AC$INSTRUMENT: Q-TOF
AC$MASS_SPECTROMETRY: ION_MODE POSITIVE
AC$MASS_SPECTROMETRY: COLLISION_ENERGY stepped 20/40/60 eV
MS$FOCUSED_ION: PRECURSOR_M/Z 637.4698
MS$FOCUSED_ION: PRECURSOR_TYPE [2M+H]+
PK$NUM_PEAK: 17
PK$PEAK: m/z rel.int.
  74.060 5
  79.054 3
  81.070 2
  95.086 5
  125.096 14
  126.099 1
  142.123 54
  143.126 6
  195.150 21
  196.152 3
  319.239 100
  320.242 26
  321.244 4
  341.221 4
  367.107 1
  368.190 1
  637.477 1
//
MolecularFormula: C19H30N2O2
Hydrogen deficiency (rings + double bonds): 6
Which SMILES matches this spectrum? O=C(NC1CCOC2(CCC2)C1)NC1CC2CC1C1CCCC21
